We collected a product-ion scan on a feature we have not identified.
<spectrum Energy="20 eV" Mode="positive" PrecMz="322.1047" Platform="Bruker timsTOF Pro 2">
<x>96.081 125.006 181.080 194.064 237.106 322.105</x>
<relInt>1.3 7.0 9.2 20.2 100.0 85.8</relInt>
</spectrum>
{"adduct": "[M+H]+", "formula": "C15H19N3OS2", "smiles": "Cc1ccc(C(=O)NC2CCN(Cc3nccs3)CC2)s1", "name": "5-methyl-N-{1-[(1,3-thiazol-2-yl)methyl]piperidin-4-yl}thiophene-2-carboxamide"}
